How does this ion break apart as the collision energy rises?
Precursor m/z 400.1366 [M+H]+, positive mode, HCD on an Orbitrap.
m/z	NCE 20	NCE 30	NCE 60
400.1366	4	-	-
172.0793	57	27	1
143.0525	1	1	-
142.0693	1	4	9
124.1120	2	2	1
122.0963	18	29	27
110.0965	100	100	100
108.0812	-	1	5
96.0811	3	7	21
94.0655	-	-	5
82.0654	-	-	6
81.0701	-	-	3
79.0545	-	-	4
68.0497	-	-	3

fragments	172.0793 C8H14NOS+; 122.0963 C8H12N+; 110.0965 C7H12N+; 96.0811 C6H10N+
formula	C17H25N3O4S2
smiles	C1CC2(CCCN2)CS(=O)(=NC(=O)c2ccc(S(=O)(=O)NCC)cc2)C1
